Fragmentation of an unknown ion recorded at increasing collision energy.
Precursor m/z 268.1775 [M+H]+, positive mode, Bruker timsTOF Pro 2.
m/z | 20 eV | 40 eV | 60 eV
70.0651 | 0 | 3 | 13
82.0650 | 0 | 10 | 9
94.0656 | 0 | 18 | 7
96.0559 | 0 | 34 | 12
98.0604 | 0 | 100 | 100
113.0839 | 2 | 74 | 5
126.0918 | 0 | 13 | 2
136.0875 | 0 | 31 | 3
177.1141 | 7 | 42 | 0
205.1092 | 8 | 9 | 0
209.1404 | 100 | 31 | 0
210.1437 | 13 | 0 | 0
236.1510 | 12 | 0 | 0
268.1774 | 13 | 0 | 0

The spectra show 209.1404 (C10H17N4O+) as the strongest signal at low energy, with 98.0604 (C5H8NO+) taking its place at high energy.
FORMULA	C12H21N5O2
SMILES	CNC(=O)C1(COC)CCCN1Cc1nc(C)n[nH]1
